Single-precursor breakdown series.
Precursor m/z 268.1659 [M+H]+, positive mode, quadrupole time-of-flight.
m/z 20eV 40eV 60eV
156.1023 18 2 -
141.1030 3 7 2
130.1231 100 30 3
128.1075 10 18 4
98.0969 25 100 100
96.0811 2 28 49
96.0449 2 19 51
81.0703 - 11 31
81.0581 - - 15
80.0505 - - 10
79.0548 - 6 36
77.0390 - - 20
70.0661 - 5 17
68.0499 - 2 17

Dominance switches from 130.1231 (C7H16NO+) to 98.0969 (C6H12N+) across the collision energy range.
{"formula": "C13H21N3O3", "smiles": "COCC1CCCCN1C(=O)NCc1cnc(C)o1"}
